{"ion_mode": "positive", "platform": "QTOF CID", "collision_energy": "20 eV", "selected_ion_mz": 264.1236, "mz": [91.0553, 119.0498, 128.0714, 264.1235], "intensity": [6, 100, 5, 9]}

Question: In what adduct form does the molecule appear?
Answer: [M+H]+
Question: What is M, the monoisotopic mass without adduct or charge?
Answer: 263.1158
Question: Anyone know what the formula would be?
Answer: C14H17NO4
Question: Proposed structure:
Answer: c1cc(C)cc(C(=O)N2CCOC(CC(=O)O)C2)c1
Question: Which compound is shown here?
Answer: 2-[4-(3-methylbenzoyl)morpholin-2-yl]acetic acid
